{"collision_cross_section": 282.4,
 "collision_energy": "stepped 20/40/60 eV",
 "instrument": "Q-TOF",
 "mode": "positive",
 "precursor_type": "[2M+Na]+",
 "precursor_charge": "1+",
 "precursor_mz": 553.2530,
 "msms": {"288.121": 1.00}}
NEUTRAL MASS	265.1314
FORMULA	C14H19NO4
